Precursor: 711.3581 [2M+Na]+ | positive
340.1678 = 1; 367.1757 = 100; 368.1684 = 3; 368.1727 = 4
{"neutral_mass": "344.1848", "formula": "C18H24N4O3", "instrument": "Bruker timsTOF Pro 2", "collision_energy": "20 eV", "ccs": "263.1"}
